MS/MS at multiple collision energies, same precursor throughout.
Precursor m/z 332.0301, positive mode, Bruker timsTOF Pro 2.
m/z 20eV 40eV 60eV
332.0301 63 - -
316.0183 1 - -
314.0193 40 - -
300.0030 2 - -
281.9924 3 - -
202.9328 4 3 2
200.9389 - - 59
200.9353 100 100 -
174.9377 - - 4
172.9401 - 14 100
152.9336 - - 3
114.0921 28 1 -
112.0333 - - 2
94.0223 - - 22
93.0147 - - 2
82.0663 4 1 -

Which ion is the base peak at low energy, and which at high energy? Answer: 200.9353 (C7H3BrFO+) and 172.9401 (C6H3BrF+), respectively.
Adduct: [M+H]+
Fragments: 314.0193 C13H14BrFNO2+; 200.9353 C7H3BrFO+; 172.9401 C6H3BrF+; 114.0921 C6H12NO+; 94.0223 C6H3F+
Formula: C13H15BrFNO3
Smiles: COC1CC(CO)N(C(=O)c2ccc(F)cc2Br)C1
Name: [(2S,4S)-1-(2-bromo-4-fluorobenzoyl)-4-methoxypyrrolidin-2-yl]methanol
